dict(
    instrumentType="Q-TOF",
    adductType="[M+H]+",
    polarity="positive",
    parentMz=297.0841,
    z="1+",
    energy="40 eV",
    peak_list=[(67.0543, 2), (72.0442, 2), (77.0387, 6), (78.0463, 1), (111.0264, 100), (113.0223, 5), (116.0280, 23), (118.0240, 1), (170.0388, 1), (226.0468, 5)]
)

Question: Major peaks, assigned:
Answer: 226.0468 C9H12N3S2+; 116.0280 C3H6N3S+; 111.0264 C6H7S+
Question: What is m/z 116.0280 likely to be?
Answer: C3H6N3S+
Question: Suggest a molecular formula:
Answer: C12H16N4OS2
Question: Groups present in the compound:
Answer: amide; thioether; thiophene
Question: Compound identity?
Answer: 3-({5-methyl-4-[2-(thiophen-2-yl)ethyl]-4H-1,2,4-triazol-3-yl}sulfanyl)propanamide
Question: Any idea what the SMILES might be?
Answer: Cc1nnc(SCCC(N)=O)n1CCc1cccs1
